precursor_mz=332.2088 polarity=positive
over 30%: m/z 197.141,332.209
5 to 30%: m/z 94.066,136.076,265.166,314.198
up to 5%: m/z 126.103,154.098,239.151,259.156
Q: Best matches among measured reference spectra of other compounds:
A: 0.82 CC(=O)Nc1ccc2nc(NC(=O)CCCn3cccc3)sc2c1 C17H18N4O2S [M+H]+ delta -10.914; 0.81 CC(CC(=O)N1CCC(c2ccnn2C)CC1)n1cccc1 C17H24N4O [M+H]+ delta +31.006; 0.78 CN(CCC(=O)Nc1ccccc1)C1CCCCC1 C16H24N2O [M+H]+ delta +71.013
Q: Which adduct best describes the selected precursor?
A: [M+H]+
Q: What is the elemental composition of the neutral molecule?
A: C17H25N5O2
Q: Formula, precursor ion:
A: C17H26N5O2+
Q: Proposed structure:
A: CCCc1n[nH]c(C2CN(C(=O)CC(C)n3cccc3)CCO2)n1
Q: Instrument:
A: Bruker timsTOF Pro 2
Q: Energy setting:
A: 20 eV
Q: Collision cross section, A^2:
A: 173.5
